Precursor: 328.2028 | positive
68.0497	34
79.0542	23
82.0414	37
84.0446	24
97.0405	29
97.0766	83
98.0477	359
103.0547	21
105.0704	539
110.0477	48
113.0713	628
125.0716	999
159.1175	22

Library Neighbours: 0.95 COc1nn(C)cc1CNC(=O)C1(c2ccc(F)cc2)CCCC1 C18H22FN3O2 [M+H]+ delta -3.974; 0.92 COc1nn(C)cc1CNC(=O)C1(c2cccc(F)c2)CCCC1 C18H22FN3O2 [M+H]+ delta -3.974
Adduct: [M+H]+
Formula: C19H25N3O2
Precursor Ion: C19H26N3O2+
Smiles: COc1nn(C)cc1CNC(=O)C1(c2ccccc2C)CCCC1
Name: N-[(3-methoxy-1-methyl-1H-pyrazol-4-yl)methyl]-1-(2-methylphenyl)cyclopentane-1-carboxamide
Instrument: Bruker timsTOF Pro 2
Collision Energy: 60 eV
Ccs: 178.7
